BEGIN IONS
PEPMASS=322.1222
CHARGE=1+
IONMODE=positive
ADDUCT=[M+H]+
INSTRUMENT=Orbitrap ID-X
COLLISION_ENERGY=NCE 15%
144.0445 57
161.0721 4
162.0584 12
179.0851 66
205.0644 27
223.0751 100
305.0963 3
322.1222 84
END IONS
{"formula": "C15H19N3O3S", "fragments": "205.0644 C7H13N2O3S+; 179.0851 C6H15N2O2S+; 162.0584 C6H12NO2S+; 161.0721 C9H9N2O+; 144.0445 C9H6NO+", "smiles": "NS(=O)(=O)CC1CCCN(C(=O)c2cc3ccccc3[nH]2)C1"}
